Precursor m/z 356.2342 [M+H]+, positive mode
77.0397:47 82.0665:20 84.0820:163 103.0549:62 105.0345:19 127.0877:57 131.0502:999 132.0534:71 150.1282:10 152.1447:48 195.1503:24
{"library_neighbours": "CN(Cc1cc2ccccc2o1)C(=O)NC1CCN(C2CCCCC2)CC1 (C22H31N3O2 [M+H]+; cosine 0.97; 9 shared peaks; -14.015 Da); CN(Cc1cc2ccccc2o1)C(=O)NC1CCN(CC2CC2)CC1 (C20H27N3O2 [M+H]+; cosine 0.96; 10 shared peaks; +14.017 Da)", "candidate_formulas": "C21H29N3O2 (+2.7 ppm), C16H30ClN7 (+5.1 ppm), C17H35ClFNO3 (-5.7 ppm), C14H34N3O5P (+9.3 ppm); 30 CHNOPSFCl formulas within 10 ppm", "formula": "C21H29N3O2", "smiles": "CN(Cc1cc2ccccc2o1)C(=O)NC1CCN(C2CCCC2)CC1", "instrument": "Bruker timsTOF Pro 2", "collision_energy": "60 eV", "ccs": "187.9"}
